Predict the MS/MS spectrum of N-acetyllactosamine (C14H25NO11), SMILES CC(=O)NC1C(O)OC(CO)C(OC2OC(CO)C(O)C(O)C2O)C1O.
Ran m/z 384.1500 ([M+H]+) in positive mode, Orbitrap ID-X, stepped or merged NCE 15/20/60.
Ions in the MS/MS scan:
strong (>30%): 138.0546 [C7H8NO2+] 204.0867 [C8H14NO5+] 168.0655 [C8H10NO3+] 222.0974 [C8H16NO6+]
medium (5-30%): 96.0439 [C5H6NO+] 186.0760 [C8H12NO4+] 126.0546 [C6H8NO2+] 366.1391 [C14H24NO10+] 84.0440 [C4H6NO+] 144.0651 [C6H10NO3+] 98.0596 [C5H8NO+] 61.0281 [C2H5O2+] 97.0279 [C5H5O2+]
weak (<5%): 69.0331 [C4H5O+] 109.0279 [C6H5O2+] 81.0331 [C5H5O+]
